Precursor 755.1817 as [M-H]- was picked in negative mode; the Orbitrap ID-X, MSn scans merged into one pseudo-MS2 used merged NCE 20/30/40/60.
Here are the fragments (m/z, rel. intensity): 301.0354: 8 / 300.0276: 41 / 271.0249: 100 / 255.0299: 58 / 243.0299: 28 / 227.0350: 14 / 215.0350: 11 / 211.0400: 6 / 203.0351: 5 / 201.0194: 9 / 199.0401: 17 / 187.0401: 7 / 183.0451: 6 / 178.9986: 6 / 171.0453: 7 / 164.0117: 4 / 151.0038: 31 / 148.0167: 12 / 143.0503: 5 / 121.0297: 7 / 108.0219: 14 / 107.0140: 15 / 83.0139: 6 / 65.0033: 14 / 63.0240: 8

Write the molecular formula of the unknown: C36H36O18. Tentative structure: CC1OC(Oc2c(-c3ccc(O)c(O)c3)oc3cc(O)cc(O)c3c2=O)C(OC2OC(COC(=O)C=Cc3ccc(O)cc3)C(O)C(O)C2O)C(O)C1O. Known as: Quercetin 3-O-[2''-O-(6'''-O-p-coumaroyl)-b-D-glucopyranosyl]-a-L-rhamnopyranoside.
